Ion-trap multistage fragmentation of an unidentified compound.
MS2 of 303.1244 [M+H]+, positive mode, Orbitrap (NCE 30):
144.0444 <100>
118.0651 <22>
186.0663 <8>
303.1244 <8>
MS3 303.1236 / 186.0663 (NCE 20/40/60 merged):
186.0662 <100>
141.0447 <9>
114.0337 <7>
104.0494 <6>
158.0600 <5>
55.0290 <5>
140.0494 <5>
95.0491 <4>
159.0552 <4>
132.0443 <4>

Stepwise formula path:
C18H15N4O+, minus C8H7N gives C10H8N3O+
formula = C18H14N4O
smiles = O=C(Nc1cn[nH]c1-c1ccccc1)c1ccc2[nH]ccc2c1
